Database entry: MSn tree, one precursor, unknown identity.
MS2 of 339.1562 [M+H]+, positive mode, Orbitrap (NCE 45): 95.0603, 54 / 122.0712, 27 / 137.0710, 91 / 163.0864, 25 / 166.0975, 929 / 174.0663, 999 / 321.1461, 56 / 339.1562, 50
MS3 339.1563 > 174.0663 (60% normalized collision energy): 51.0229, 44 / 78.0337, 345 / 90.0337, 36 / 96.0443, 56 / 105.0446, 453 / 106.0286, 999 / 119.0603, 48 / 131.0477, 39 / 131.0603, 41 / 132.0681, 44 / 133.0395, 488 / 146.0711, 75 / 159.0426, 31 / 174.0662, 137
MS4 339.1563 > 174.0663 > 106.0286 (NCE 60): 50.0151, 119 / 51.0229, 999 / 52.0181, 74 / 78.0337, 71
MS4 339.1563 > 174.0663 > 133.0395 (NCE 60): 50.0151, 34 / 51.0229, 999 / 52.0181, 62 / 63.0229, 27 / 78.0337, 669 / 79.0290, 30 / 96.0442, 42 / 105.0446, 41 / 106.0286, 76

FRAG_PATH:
C17H19N6O2+ -(C8H11N3O)-> C9H8N3O+ -(C2H3N)-> C7H5N2O+
What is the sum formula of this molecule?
C17H18N6O2
Give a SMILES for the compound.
C1CN(c2cc(C(=O)Nc3ccc4nc(C)[nH]c4c3)ncn2)CCO1
Name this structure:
N-(2-methyl-1H-1,3-benzodiazol-5-yl)-6-(morpholin-4-yl)pyrimidine-4-carboxamide
